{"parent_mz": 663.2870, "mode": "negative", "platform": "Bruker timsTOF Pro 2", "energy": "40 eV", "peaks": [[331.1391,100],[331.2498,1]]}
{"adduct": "[2M-H]-", "formula": "C14H19F3N4O2"}
